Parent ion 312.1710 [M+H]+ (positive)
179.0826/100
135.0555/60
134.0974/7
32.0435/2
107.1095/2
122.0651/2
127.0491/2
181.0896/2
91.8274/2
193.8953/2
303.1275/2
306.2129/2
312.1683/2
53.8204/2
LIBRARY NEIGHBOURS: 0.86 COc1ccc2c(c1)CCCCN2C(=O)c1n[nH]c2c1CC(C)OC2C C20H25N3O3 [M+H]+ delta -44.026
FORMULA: C18H21N3O2
FRAGMENTS: 179.0826 C9H11N2O2+; 135.0555 C7H7N2O+; 134.0974 C9H12N+
GROUPS: amide; benzene ring; pyrazole
SMILES: CC1Cc2c(C(=O)N3CCc4ccccc4C3)n[nH]c2C(C)O1
NAME: rac-2-[(5R,7S)-5,7-dimethyl-1H,4H,5H,7H-pyrano[3,4-c]pyrazole-3-carbonyl]-1,2,3,4-tetrahydroisoquinoline
INSTRUMENT: Bruker timsTOF Pro 2
COLLISION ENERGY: 40 eV
CCS: 266.2
